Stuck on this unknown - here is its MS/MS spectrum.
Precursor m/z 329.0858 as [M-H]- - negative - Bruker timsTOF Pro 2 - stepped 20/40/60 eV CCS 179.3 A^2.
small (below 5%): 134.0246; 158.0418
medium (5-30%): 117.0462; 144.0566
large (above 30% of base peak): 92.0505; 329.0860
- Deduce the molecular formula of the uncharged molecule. C16H12F2N4O2
- SMILES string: c1cc(OC(F)F)ccc1NC(=O)c1cnn(-c2ccccc2)n1
